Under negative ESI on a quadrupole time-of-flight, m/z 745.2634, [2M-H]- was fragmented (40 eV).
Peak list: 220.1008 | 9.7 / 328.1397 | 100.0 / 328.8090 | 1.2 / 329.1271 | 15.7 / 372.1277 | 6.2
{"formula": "C17H24FNO5S", "precursor_ion": "C34H47F2N2O10S2-", "fragments": "220.1008 C9H18NO3S-", "smiles": "Cc1cc(C(=O)O)c(F)c(S(=O)(=O)N2CCC(OCC(C)C)CC2)c1"}
